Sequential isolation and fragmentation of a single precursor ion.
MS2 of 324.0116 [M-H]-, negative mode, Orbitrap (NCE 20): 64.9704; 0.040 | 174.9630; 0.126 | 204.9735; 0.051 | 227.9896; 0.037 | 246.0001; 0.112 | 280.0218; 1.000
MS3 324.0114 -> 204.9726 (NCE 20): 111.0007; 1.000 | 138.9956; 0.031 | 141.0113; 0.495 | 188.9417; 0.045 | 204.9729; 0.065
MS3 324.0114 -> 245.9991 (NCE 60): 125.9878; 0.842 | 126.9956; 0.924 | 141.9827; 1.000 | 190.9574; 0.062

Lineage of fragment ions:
C11H12ClFNO5S- -(C4H6FNO2)-> C7H6ClO3S-
C11H12ClFNO5S- -(C2H3FO2)-> C9H9ClNO3S-
1. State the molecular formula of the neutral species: C11H13ClFNO5S
2. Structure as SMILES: COc1c(C(=O)O)cc(Cl)cc1S(=O)(=O)NCCCF
3. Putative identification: 5-chloro-3-[(3-fluoropropyl)sulfamoyl]-2-methoxybenzoic acid
